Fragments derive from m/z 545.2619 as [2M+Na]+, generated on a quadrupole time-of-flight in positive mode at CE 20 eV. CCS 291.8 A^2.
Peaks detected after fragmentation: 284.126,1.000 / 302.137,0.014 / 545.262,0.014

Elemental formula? C15H19NO3. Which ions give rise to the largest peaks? 284.126 C15H19NNaO3+.
